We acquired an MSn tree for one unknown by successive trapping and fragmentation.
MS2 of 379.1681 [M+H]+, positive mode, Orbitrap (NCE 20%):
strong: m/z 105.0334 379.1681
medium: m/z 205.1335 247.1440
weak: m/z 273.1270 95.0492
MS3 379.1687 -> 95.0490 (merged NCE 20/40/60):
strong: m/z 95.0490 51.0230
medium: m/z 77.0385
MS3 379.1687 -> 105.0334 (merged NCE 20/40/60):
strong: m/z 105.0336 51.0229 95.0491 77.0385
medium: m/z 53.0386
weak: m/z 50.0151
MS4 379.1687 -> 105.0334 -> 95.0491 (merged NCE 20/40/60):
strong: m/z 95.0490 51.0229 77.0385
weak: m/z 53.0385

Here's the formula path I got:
C19H27N2O4S+ -(C13H20N2O3S)-> C6H7O+
C19H27N2O4S+ -(C12H22N2O3S)-> C7H5O+
Identify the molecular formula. C19H26N2O4S
Any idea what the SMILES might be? O=C(CS(=O)(=O)C1CCCC1)N1CCCN(C(=O)c2ccccc2)CC1
Annotated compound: 1-(4-benzoyl-1,4-diazepan-1-yl)-2-(cyclopentanesulfonyl)ethan-1-one
